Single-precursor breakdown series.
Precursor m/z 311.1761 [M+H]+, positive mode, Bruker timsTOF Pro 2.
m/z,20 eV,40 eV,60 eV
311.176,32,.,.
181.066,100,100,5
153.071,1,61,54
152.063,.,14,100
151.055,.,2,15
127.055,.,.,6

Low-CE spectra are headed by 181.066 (C13H9O+); high-CE spectra are headed by 152.063 (C12H8+).
Composition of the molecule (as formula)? C19H22N2O2
Common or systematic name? (3S,4S)-1-{[1,1'-biphenyl]-2-carbonyl}-4-(dimethylamino)pyrrolidin-3-ol
Inferred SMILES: CN(C)C1CN(C(=O)c2ccccc2-c2ccccc2)CC1O
